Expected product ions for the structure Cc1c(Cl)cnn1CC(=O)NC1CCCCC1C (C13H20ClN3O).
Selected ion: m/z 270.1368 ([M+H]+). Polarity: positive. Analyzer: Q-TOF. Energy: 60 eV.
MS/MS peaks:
65.038 2 C5H5+
66.034 3 C4H4N+
67.042 11 C4H5N+
69.070 2 C5H9+
74.999 6
76.018 2 C5H2N+
87.995 13
93.044 10 C5H5N2+
102.010 35
112.990 2 C4H2ClN2+
117.021 21 C4H6ClN2+
129.021 100 C5H6ClN2+
CCS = 166.3
